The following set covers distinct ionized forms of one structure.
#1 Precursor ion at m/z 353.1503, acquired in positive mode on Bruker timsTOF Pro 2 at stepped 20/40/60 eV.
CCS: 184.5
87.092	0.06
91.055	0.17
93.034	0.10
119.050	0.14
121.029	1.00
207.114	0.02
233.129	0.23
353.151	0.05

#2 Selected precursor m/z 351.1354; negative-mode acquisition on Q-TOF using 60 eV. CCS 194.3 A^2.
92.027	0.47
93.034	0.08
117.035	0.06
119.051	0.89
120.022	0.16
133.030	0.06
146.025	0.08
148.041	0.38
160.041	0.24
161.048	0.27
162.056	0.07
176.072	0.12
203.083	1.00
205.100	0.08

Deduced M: 352.1430 from 353.1503 as [M+H]+; 352.1427 from 351.1354 as [M-H]-.
formula: C20H20N2O4
fragments: from the [M+H]+ precursor, 233.129 C13H17N2O2+; 121.029 C7H5O2+; 119.050 C8H7O+; 93.034 C6H5O+; 91.055 C7H7+
smiles: O=C(c1ccc(O)cc1)N1CCN(C(=O)C2COc3ccccc32)CC1
